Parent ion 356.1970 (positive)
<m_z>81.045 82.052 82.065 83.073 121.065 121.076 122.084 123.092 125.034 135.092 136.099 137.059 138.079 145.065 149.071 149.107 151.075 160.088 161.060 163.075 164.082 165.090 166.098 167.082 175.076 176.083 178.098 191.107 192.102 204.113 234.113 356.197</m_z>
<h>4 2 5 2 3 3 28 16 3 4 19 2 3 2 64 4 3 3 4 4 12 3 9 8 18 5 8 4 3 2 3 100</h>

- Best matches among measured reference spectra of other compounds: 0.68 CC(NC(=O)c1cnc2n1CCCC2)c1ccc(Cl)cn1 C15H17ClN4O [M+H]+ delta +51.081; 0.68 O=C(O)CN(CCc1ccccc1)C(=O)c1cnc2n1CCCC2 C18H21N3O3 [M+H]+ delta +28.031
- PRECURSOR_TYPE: [M+H]+
- What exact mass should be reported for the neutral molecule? 355.1896
- Formula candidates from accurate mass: C11H27FN7O3P (+0.1 ppm), C20H25N3O3 (+0.4 ppm), C16H29F3NO2P (+2.6 ppm), C17H26FN3O4 (-2.8 ppm); 22 CHNOPSFCl formulas within 5 ppm
- Formula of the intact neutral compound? C20H25N3O3
- Elemental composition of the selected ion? C20H26N3O3+
- Which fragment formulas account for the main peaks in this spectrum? 175.076 C11H11O2+, 164.082 C8H10N3O+, 149.071 C8H9N2O+, 123.092 C7H11N2+, 122.084 C7H10N2+
- List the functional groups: amide; methoxy; benzene ring; pyrrolidine; imidazole
- Canonical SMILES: C1CCc2ncc(C(=O)N3CCCC3c3ccc(OC)cc3OC)n2C1
- Which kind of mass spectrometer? Orbitrap ID-X
- Collision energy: merged NCE 20/45/60
